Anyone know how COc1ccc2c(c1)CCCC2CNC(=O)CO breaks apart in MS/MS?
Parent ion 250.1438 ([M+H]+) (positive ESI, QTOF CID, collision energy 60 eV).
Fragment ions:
[77.0390,34.8] C6H5+;
[91.0546,72.5] C7H7+;
[103.0547,99.9] C8H7+;
[115.0547,78.7] C9H7+;
[117.0702,72.8] C9H9+;
[121.0652,52.6] C8H9O+;
[127.0545,20.8] C10H7+;
[128.0628,46.6] C10H8+;
[129.0701,42.9] C10H9+;
[131.0498,100.0] C9H7O+;
[144.0573,21.4] C10H8O+;
[145.0653,89.0] C10H9O+;
[159.0809,21.9] C11H11O+;
[160.0887,22.1] C11H12O+
Ion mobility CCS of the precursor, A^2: 155.6
